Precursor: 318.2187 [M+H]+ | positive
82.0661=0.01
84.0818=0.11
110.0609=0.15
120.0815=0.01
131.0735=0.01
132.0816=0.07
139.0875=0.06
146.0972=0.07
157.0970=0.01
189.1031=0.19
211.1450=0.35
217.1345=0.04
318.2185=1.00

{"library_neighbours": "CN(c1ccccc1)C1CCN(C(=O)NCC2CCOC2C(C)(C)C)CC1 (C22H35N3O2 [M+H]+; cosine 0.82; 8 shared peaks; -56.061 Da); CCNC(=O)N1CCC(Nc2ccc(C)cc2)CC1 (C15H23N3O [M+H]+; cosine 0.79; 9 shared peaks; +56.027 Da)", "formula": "C18H27N3O2", "fragments": "211.1450 C11H19N2O2+; 189.1031 C11H13N2O+; 132.0816 C9H10N+; 110.0609 C6H8NO+; 84.0818 C5H10N+", "smiles": "CN(c1ccccc1)C1CCN(C(=O)NCC2(C)COC2)CC1", "instrument": "Bruker timsTOF Pro 2", "collision_energy": "20/40/60 eV combined", "ccs": "171.8"}
